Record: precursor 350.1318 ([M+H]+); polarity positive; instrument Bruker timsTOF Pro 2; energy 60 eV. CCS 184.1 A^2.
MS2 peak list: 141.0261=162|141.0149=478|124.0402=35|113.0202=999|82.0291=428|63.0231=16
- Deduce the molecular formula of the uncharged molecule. C17H17F2N3O3
- Inferred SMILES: Cc1noc(C)c1C(=O)N1CCN(C(=O)c2ccc(F)c(F)c2)CC1
